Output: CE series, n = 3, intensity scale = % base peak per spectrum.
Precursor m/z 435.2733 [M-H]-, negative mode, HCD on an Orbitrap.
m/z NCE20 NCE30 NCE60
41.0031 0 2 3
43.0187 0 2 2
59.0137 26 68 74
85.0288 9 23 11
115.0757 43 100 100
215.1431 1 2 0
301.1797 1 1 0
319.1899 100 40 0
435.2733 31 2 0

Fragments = 319.1899 C19H27O4-, 85.0288 C4H5O2-, 59.0137 C2H3O2-
Formula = C25H40O6
Smiles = CCC(C)(C)C(=O)OC1CC(C)C=C2C=CC(C)C(CCC(O)CC(O)CC(=O)O)C21
Name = Simvastatin acid
